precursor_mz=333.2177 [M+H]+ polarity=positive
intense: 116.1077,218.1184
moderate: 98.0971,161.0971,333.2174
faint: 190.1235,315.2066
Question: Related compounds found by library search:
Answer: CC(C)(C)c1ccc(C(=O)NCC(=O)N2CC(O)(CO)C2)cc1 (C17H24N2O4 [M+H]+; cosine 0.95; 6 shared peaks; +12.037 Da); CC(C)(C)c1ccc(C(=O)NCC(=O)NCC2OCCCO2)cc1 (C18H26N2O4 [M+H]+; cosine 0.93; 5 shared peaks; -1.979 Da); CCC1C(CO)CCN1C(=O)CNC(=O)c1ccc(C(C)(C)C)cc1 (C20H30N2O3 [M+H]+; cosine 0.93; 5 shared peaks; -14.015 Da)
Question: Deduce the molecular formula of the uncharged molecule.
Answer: C19H28N2O3
Question: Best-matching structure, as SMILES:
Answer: CC1C(O)CCCN1C(=O)CNC(=O)c1ccc(C(C)(C)C)cc1
Question: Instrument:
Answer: Bruker timsTOF Pro 2
Question: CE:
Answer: 20 eV
Question: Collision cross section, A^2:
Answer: 192.2
